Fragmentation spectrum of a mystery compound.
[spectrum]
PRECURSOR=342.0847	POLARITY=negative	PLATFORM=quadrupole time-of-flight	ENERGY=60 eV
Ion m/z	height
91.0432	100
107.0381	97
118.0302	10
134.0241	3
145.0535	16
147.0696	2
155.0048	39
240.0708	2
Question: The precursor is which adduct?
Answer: [M-H]-
Question: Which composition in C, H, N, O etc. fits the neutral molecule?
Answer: C15H21NO4S2
Question: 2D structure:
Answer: CSC(C)C(=O)Nc1ccc(S(=O)(=O)CC2CCCO2)cc1
